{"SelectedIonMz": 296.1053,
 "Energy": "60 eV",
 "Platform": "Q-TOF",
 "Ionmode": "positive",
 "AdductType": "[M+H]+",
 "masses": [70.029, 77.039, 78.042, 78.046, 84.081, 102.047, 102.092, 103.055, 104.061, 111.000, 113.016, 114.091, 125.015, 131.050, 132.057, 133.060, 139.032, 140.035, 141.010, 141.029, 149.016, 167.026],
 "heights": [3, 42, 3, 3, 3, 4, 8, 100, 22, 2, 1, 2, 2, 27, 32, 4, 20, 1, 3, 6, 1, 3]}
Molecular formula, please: C15H18ClNO3. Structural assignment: CC1COCCN1C(=O)C1COc2ccc(Cl)cc2C1.
